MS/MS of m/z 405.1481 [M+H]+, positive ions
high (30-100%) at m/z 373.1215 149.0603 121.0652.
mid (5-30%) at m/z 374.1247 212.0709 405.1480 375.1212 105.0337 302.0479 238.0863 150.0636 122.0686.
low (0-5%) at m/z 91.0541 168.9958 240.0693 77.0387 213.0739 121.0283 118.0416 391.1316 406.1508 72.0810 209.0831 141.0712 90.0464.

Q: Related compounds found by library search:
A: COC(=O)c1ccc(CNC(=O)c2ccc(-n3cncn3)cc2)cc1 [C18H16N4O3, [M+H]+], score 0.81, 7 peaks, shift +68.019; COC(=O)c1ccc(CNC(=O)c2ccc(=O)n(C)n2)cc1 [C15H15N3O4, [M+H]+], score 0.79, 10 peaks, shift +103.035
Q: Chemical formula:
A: C20H24N2O5S
Q: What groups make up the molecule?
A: ester, amide, methoxy, sulfonamide, benzene ring
Q: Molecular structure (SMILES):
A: CCN(CC)S(=O)(=O)c1cccc(C(=O)NCc2ccc(C(=O)OC)cc2)c1
Q: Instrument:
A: Bruker timsTOF Pro 2
Q: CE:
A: stepped 20/40/60 eV
Q: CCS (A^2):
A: 206.1
